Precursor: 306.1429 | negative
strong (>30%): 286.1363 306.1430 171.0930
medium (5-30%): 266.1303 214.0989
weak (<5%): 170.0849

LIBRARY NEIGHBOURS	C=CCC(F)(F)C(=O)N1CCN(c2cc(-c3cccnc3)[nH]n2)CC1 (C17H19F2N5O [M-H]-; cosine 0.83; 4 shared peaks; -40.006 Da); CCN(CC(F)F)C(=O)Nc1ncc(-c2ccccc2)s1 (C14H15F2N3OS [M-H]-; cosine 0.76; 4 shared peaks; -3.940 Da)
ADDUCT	[M-H]-
FORMULA	C16H19F2N3O
PRECURSOR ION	C16H18F2N3O-
FRAGMENTS	286.1363 C16H17FN3O-; 266.1303 C16H16N3O-; 214.0989 C12H12N3O-; 171.0930 C11H11N2-; 170.0849 C11H10N2-
NAME	3-cyclopropyl-N-(3,3-difluorobutyl)-5-methylimidazo[1,5-a]pyridine-6-carboxamide
SMILES	Cc1c(C(=O)NCCC(C)(F)F)ccc2cnc(C3CC3)n12
INSTRUMENT	Bruker timsTOF Pro 2
COLLISION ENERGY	20 eV
CCS	174.8
